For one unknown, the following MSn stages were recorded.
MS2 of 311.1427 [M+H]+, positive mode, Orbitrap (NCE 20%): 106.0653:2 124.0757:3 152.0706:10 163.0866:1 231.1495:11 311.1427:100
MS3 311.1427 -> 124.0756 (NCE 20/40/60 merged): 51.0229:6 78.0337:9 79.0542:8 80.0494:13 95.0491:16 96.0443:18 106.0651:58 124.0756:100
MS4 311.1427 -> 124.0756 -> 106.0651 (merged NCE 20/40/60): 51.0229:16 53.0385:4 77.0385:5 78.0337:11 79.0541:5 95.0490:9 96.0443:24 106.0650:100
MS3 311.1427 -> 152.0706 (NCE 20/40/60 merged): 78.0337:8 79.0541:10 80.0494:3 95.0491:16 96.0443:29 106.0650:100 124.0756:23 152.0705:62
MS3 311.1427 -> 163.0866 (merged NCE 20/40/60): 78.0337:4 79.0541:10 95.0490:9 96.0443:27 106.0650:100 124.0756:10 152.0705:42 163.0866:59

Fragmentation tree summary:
C15H23N2O3S+ -(C8H13NO2S)-> C7H10NO+ -(H2O)-> C7H8N+
C15H23N2O3S+ -(C6H12O2S)-> C9H11N2O+
{"formula": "C15H22N2O3S", "smiles": "CCc1cccnc1C(=O)N1CCCC(S(C)(=O)=O)CC1"}
